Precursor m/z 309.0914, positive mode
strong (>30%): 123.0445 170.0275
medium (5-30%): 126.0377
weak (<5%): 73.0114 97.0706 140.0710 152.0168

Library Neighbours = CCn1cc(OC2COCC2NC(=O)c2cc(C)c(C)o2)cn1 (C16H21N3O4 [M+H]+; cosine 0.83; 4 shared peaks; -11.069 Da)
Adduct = [M+H]+
Neutral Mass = 308.0831
Formula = C14H16N2O4S
Smiles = Cc1cc(C)c(C(=O)NC(C)c2nc(C)c(C(=O)O)s2)o1
Instrument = Bruker timsTOF Pro 2
Collision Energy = 40 eV
Ccs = 172.6
